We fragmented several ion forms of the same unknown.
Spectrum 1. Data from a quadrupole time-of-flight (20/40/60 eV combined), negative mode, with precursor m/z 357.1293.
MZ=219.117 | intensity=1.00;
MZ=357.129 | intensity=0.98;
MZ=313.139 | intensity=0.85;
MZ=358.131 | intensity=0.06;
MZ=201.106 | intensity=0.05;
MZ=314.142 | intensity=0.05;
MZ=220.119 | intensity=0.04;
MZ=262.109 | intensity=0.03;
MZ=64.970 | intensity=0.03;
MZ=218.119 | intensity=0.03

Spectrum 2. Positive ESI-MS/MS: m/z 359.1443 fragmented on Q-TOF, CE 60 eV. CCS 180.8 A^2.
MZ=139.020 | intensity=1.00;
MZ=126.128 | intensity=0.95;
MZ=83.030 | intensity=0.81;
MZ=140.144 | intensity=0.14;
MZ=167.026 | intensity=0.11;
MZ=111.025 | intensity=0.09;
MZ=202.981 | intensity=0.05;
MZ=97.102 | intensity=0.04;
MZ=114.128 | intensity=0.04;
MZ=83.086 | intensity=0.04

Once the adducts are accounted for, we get 358.1366 from 357.1293 as [M-H]-, 358.1370 from 359.1443 as [M+H]+.
Determine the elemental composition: C16H23FN2O4S. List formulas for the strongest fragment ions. from the [M+H]+ precursor, 202.981 C7H4FO4S+; 140.144 C9H18N+; 139.020 C7H4FO2+; 126.128 C8H16N+; 111.025 C6H4FO+. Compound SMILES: c1c(F)cc(S(=O)(=O)NCCN2CCCC(C)(C)C2)cc1C(=O)O.
